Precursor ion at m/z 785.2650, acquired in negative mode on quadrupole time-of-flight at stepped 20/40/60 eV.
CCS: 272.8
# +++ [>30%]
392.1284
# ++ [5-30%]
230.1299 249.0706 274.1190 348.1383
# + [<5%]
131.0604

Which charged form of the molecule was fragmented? [2M-H]-
Top-ranked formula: C18H23N3O5S
Q: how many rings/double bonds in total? 9
Assigned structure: CC(C)C(NC(=O)c1ccc2c(c1)nc(C)n2C1CCS(=O)(=O)C1)C(=O)O
